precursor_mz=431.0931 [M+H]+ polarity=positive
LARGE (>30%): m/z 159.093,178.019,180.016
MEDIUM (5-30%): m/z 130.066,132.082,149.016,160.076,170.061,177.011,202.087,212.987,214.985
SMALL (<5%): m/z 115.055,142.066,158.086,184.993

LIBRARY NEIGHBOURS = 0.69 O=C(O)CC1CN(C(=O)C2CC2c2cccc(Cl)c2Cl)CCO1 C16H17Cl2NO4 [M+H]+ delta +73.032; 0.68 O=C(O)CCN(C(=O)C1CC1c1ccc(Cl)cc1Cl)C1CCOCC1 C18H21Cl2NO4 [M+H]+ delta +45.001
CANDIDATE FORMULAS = C11H20F5N4O4PS (-1.1 ppm), C22H20Cl2N2O3 (+1.7 ppm), C17H17ClF6N2O2 (-5.7 ppm), C14H20F6O6S (-6.2 ppm), C17H16F2N2O9 (+8.0 ppm); 317 CHNOPSFCl formulas within 10 ppm
FORMULA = C22H20Cl2N2O3
FRAGMENTS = 202.087 C12H12NO2+; 160.076 C10H10NO+; 159.093 C10H11N2+
GROUPS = ester; amide; methoxy; benzene ring; indole; aryl chloride
SMILES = COC(=O)C(Cc1c[nH]c2ccccc12)NC(=O)C1CC1c1ccc(Cl)cc1Cl
NAME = methyl (2R)-2-{[2-(2,4-dichlorophenyl)cyclopropyl]formamido}-3-(1H-indol-3-yl)propanoate
INSTRUMENT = Bruker timsTOF Pro 2
COLLISION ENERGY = 40 eV
CCS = 195.8
